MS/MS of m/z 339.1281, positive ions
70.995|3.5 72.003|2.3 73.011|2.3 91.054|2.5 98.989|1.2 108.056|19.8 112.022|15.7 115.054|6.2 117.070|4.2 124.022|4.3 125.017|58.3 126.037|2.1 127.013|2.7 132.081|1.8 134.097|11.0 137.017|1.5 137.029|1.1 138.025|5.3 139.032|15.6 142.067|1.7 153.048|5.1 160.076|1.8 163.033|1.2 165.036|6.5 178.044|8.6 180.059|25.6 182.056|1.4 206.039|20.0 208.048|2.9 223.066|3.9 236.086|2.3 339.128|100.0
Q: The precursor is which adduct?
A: [M+H]+
Q: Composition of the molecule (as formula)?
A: C18H18N4OS
Q: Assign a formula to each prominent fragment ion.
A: 206.039 C9H8N3OS+, 180.059 C8H10N3S+, 125.017 C5H5N2S+
Q: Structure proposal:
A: Cc1nc(-c2cnn(C)c2)sc1C(=O)NC1(c2ccccc2)CC1
Q: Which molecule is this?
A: 4-methyl-2-(1-methyl-1H-pyrazol-4-yl)-N-(1-phenylcyclopropyl)-1,3-thiazole-5-carboxamide
Q: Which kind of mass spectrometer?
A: Bruker timsTOF Pro 2
Q: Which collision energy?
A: 20/40/60 eV combined
Q: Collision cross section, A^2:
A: 185.3
